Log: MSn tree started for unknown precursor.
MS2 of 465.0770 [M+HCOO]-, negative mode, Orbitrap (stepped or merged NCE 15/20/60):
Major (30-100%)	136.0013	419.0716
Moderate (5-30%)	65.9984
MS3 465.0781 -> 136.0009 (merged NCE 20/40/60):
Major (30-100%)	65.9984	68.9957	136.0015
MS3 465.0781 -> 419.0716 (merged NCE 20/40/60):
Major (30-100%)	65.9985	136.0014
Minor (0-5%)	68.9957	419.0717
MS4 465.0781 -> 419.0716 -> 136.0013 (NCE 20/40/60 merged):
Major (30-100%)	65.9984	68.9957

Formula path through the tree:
C18H20F3N2O5S2- -(C14H19NO4S2)-> C4HF3NO-
C18H20F3N2O5S2- -(CH2O2)-> C17H18F3N2O3S2- -(C13H17NO2S2)-> C4HF3NO-
1. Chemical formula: C17H19F3N2O3S2
2. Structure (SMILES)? Cc1sc(-c2cc(C(F)(F)F)on2)cc1S(=O)(=O)NCCC1=CCCCC1
3. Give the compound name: N-[2-(CYCLOHEX-1-EN-1-YL)ETHYL]-2-METHYL-5-[5-(TRIFLUOROMETHYL)-1,2-OXAZOL-3-YL]THIOPHENE-3-SULFONAMIDE
